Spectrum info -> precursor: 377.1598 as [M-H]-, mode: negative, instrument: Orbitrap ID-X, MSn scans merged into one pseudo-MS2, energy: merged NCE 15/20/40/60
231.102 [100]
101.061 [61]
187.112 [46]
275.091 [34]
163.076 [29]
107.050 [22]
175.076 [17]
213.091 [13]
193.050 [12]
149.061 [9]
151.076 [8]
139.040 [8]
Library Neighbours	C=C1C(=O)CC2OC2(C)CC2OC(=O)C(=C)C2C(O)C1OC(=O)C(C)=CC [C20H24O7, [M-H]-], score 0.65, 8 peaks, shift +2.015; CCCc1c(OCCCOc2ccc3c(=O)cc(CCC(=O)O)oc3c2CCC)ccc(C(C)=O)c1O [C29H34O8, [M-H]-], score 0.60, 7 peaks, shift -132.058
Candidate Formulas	C15H26F4O6 (+1.4 ppm), C13H23FN6O6 (+2.0 ppm), C20H26O7 (-2.1 ppm), C22H20F2N4 (+3.9 ppm); 45 CHNOPSFCl formulas within 5 ppm
Formula	C20H26O7
Fragments	275.091 C15H15O5-, 231.102 C14H15O3-, 187.112 C13H15O-, 163.076 C10H11O2-, 101.061 C5H9O2-
Class	Terpene lactones
Np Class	Terpenoids > Sesquiterpenoids > Germacrane sesquiterpenoids
Smiles	C=C1C(=O)OC2C1CC(=O)C(C)C(O)(C(=O)C=CC)C2OC(=O)C(C)CC
Reported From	Ratibida columnifera
